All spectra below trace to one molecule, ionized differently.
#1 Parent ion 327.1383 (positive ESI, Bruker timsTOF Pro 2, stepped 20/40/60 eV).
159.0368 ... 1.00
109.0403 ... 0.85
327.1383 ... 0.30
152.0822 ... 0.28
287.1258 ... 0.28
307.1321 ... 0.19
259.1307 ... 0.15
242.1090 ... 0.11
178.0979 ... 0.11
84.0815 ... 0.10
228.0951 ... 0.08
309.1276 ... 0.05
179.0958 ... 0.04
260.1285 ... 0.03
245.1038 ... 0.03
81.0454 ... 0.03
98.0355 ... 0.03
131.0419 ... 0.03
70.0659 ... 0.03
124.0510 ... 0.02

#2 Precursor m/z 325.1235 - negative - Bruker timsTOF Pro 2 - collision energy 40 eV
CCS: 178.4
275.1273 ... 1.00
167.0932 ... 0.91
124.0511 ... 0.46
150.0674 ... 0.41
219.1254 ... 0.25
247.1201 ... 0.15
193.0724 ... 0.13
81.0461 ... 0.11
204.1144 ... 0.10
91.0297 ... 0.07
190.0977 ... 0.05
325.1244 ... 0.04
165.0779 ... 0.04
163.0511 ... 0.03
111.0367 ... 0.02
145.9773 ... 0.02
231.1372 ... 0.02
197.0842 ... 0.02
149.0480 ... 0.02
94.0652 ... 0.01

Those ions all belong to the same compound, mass 326.1310 from 327.1383 as [M+H]+; 326.1308 from 325.1235 as [M-H]-.
Formula: C13H16F2N6O2
Fragments: from the [M-H]- precursor, 275.1273 C12H15N6O2-; 193.0724 C8H9N4O2-; 167.0932 C7H11N4O-; 150.0674 C7H8N3O-; 124.0511 C5H6N3O-
Smiles: Cc1cc(C(=O)N2CCCCC2c2nc(=O)[nH][nH]2)nn1C(F)F
